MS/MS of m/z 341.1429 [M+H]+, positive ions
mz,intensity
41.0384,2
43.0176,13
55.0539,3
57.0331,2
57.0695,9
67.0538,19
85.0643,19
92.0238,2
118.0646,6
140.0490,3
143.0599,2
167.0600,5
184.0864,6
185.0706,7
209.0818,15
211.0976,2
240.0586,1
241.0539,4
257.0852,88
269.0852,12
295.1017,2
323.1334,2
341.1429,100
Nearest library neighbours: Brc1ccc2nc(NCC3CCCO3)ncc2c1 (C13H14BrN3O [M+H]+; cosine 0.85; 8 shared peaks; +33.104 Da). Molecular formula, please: C18H20N4OS. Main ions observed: 257.0852 C13H13N4S+; 209.0818 C12H9N4+; 85.0643 C5H9O+; 67.0538 C5H7+; 43.0176 C2H3O+. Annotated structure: CSc1nc(NCC2CCCO2)c(C#N)c(-c2ccc(C)cc2)n1. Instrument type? Orbitrap ID-X. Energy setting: merged NCE 20/45/60.
